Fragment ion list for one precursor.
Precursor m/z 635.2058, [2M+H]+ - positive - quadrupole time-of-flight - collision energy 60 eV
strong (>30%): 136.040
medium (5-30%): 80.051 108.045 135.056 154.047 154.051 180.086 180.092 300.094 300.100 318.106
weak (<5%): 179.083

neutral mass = 317.0987
precursor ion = C26H29F6N6O6+
fragments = 318.106 C13H15F3N3O3+, 154.047 C5H7F3NO+, 136.040 C7H6NO2+, 135.056 C7H7N2O+, 108.045 C6H6NO+
formula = C13H14F3N3O3
groups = amide, lactam, pyridine, trifluoromethyl
smiles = Cc1cncc(C(=O)NC2CCN(CC(F)(F)F)C2=O)c1O
